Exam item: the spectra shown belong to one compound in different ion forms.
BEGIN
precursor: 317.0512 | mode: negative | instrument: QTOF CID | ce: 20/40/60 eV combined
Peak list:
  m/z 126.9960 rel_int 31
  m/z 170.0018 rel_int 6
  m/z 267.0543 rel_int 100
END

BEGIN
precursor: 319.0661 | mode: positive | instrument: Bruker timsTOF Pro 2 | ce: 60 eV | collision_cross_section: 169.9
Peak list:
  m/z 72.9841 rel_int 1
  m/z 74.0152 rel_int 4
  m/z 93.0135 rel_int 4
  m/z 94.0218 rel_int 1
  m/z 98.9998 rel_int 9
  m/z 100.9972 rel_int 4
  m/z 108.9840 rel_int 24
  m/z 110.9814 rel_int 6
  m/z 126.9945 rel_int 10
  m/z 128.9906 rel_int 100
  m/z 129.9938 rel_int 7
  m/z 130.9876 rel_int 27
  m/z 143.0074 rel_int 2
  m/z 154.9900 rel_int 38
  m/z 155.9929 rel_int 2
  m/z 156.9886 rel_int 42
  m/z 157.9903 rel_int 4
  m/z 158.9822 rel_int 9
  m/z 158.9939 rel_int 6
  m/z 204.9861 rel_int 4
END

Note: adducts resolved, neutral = 318.0585 from 317.0512 as [M-H]-; 318.0588 from 319.0661 as [M+H]+.
Formula	C13H13ClF2N2O3
Fragments	from the [M-H]- precursor, 267.0543 C12H12ClN2O3-, 170.0018 C7H5ClNO2-
Smiles	O=C1CCC(NC(=O)c2cc(Cl)ccc2OC(F)F)CN1
